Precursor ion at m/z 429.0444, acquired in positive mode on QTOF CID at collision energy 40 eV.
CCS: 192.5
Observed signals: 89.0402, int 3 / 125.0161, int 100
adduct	[M+H]+
precursor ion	C18H19Cl2N2O4S+
formula	C18H18Cl2N2O4S
groups	amide, sulfonamide, benzene ring, morpholine, aryl chloride
smiles	O=C(NCc1ccc(Cl)cc1)C1CN(S(=O)(=O)c2ccccc2Cl)CCO1
name	4-(2-chlorobenzenesulfonyl)-N-[(4-chlorophenyl)methyl]morpholine-2-carboxamide
